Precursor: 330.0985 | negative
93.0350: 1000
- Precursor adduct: [M-H]-
- Possible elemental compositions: C17H17NO6 (+0.6 ppm), C18H13N5O2 (-3.5 ppm), C12H21Cl2F2N3O (+8.5 ppm); 61 CHNOPSFCl formulas within 10 ppm
- What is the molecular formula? C17H17NO6
- Which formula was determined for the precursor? C17H16NO6-
- Single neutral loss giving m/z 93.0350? C11H11NO5
- Resolved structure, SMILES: O=C(O)C1CN(C(=O)c2occc2COc2ccccc2)CCO1
- Which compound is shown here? 4-[3-(phenoxymethyl)furan-2-carbonyl]morpholine-2-carboxylic acid
- Instrument: Bruker timsTOF Pro 2
- Energy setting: 40 eV
- CCS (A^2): 175.2
